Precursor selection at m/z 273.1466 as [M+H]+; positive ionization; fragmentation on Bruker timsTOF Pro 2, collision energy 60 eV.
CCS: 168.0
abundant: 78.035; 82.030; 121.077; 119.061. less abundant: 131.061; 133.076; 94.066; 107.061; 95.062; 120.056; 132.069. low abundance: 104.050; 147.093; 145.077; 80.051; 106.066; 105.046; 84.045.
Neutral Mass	272.1386
Formula	C13H16N6O
Precursor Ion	C13H17N6O+
Groups	amide, pyridine, piperazine
Smiles	Cn1nncc1C(=O)N1CCN(c2ccccn2)CC1
Name	1-(1-methyl-1H-1,2,3-triazole-5-carbonyl)-4-(pyridin-2-yl)piperazine
